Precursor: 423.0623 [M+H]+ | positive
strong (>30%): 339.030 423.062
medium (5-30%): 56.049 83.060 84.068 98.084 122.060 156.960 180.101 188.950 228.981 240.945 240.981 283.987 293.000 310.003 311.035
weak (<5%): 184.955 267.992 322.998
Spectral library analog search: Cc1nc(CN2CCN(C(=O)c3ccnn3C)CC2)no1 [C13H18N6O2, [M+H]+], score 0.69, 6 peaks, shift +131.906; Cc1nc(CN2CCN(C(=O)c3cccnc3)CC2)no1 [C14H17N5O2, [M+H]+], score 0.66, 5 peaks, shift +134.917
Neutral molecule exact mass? 422.0549
Formula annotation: C18H16Cl2N4O4
Elemental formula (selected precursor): C18H17Cl2N4O4+
Fragment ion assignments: 339.030 C15H13Cl2N2O3+, 310.003 C14H10Cl2NO3+, 283.987 C12H8Cl2NO3+, 240.945 C10H3Cl2O3+, 180.101 C8H12N4O+, 98.084 C5H10N2+, 83.060 C4H7N2+, 56.049 C3H6N+
double_bond_equivalents: 12
Canonical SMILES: Cc1nonc1CN1CCN(C(=O)c2cc(=O)c3cc(Cl)cc(Cl)c3o2)CC1
MS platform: Orbitrap ID-X
Energy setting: NCE 20/30/60 merged
